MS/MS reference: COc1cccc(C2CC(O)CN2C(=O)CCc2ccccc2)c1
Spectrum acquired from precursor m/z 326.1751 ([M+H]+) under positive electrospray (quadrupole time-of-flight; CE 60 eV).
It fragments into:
large (30-100%)	91.055 [C7H7+]; 105.071 [C8H9+]; 127.055 [C10H7+]; 144.058 [C10H8O+]
medium (5-30%)	77.039 [C6H5+]; 79.055 [C6H7+]; 103.055 [C8H7+]; 115.055 [C9H7+]; 116.063 [C9H8+]; 159.081 [C11H11O+]
small (0-5%)	121.066 [C8H9O+]; 129.070 [C10H9+]
CCS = 177.8
